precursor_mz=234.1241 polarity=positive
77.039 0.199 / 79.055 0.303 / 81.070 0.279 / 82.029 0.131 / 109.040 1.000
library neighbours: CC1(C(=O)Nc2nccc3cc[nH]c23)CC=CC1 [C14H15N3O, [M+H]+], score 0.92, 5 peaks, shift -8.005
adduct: [M+H-CH3OH]+
candidate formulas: C13H19N3O3 (+1.5 ppm), C8H20ClN7O (+4.7 ppm), C13H22ClF2N (+8.1 ppm); 10 CHNOPSFCl formulas within 10 ppm
formula: C13H19N3O3
fragments: 109.040 C5H5N2O+, 81.070 C6H9+, 79.055 C6H7+
groups: ester; amide; methoxy; pyrazole
smiles: C(=O)(NC1CCCCC1C(=O)OC)c1cn[nH]c1C
name: methyl 2-(5-methyl-1H-pyrazole-4-amido)cyclohexane-1-carboxylate
instrument: Bruker timsTOF Pro 2
collision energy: 60 eV
ccs: 151.8
